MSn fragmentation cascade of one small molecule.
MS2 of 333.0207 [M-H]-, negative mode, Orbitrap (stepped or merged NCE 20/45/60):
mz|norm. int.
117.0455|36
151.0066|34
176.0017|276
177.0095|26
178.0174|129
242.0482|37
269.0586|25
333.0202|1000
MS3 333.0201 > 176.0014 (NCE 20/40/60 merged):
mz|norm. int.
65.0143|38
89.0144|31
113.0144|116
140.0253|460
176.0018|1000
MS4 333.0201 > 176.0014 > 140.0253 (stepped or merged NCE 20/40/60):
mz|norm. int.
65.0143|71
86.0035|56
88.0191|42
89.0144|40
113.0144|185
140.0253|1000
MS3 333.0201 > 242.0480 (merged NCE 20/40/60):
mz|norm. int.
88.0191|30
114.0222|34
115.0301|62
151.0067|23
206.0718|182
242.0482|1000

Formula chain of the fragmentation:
C14H10ClN4O2S- -(C6H7NO2S)-> C8H3ClN3- -(ClH)-> C8H2N3-
formula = C14H11ClN4O2S
smiles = Nc1ccc(S(=O)(=O)Nc2cnc3c(Cl)cccc3n2)cc1
name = Chlorsulfaquinoxaline
